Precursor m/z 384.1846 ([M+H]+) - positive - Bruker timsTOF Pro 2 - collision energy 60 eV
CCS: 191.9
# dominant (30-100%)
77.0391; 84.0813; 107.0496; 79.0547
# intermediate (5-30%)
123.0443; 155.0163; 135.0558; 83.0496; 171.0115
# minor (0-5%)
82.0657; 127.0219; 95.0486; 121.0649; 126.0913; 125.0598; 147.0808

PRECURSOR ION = C19H30NO5S+
FORMULA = C19H29NO5S
SMILES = Cc1cc(S(=O)(=O)N2CC(C)(C)OC3(CCOC3)C2)ccc1OC(C)C
